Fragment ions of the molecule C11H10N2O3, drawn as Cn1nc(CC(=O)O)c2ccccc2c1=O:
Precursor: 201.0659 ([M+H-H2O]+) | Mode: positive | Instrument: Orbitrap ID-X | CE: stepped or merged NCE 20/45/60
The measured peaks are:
> 30 % | 158.047 [C9H6N2O+]	201.066 [C11H9N2O2+]
5–30 % | 103.041	119.049	129.044 [C8H5N2+]	130.052 [C8H6N2+]	146.060	186.042 [C10H6N2O2+]
